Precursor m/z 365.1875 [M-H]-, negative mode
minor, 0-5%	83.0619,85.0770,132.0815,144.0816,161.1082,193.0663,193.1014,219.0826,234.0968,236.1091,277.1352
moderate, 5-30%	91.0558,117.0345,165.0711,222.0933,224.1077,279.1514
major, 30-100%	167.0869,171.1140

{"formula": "C22H26N2O3", "fragments": "279.1514 C18H19N2O-; 224.1077 C15H14NO-; 222.0933 C15H12NO-; 171.1140 C8H15N2O2-; 167.0869 C13H11-; 165.0711 C13H9-; 117.0345 C8H5O-; 91.0558 C7H7-", "groups": "carboxylic acid, amide, tertiary amine, benzene ring, piperazine", "name": "3-[4-(2,2-diphenylacetyl)piperazin-1-yl]butanoic acid", "smiles": "CC(CC(=O)O)N1CCN(C(=O)C(c2ccccc2)c2ccccc2)CC1", "instrument": "Bruker timsTOF Pro 2", "collision_energy": "40 eV", "ccs": "195.2"}
